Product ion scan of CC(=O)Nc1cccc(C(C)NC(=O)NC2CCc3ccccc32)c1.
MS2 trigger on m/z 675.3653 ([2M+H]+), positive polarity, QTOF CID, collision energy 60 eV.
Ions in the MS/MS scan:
Ion m/z      Relative     ion
--------------------------------------
117.071      14           C9H9+
120.081      6            C8H10N+
162.093      100          C10H12NO+
205.099      6
227.081      3            C13H11N2O2+
Collision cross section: 254.9
